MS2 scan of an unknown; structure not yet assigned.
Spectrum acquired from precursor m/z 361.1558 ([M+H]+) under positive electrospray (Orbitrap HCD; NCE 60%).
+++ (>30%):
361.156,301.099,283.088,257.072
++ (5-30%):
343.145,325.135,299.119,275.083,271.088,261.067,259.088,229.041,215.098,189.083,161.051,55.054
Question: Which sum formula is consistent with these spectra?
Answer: C19H21FN2O4
Question: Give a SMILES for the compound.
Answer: CC1CCc2c(N3CCC(O)CC3)c(F)cc3c(=O)c(C(=O)O)cn1c23
Question: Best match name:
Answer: nadifloxacin
